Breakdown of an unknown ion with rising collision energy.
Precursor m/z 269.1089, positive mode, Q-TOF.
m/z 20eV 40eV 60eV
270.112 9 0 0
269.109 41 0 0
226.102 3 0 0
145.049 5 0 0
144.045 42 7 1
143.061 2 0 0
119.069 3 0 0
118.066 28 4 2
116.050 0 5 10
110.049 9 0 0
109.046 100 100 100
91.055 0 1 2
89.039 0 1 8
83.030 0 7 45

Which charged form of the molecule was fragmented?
[M+H]+
Assigned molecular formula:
C16H13FN2O
Can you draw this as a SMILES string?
O=C(NCc1ccc(F)cc1)c1ccc2cc[nH]c2c1
